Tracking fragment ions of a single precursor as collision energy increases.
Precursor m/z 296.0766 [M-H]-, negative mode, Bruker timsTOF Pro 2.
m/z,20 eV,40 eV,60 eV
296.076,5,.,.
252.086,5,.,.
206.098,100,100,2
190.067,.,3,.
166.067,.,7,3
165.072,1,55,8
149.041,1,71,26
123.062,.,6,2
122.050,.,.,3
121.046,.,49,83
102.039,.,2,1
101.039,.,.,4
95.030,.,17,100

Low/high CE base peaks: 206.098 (C12H13FNO-) / 95.030 (C6H4F-).
Main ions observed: 206.098 C12H13FNO-, 149.041 C9H6FO-, 121.046 C8H6F-, 95.030 C6H4F-
Based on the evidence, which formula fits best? C14H16FNO3S
Write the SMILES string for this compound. O=C(CCc1ccc(F)cc1)NC1(C(=O)O)CCSC1
